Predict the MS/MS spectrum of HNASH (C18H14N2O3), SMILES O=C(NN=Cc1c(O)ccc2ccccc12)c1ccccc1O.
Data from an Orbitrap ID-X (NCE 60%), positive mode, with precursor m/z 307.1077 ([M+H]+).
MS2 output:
# w (<5%)
161.0600 143.0491 [C10H7O+]
# m (5-30%)
115.0541 [C9H7+] 142.0651 [C10H8N+] 65.0383 [C5H5+] 91.0540 [C7H7+]
# s (>30%)
170.0603 [C11H8NO+] 121.0282 [C7H5O2+]
